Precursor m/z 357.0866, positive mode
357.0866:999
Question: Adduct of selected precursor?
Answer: [M+H]+
Question: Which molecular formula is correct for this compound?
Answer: C21H12N2O4
Question: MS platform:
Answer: Orbitrap ID-X
Question: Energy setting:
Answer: NCE 20
